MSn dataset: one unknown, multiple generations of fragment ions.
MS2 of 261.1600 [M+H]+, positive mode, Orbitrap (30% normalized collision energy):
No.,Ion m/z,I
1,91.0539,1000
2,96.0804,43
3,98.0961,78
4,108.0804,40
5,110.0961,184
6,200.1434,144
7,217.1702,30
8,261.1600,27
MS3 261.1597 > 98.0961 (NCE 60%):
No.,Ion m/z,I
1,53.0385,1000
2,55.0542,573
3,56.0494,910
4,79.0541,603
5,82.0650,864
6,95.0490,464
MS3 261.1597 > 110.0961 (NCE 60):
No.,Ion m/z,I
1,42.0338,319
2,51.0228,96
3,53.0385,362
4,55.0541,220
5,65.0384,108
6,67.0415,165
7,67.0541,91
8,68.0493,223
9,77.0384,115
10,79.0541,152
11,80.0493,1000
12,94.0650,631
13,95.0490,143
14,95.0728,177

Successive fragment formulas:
C15H21N2O2+ -(C9H9NO2)-> C6H12N+
C15H21N2O2+ -(C8H9NO2)-> C7H12N+
Which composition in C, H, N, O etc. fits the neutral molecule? C15H20N2O2. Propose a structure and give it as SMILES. CC1CN(C(=O)OCc2ccccc2)C12CCNC2.
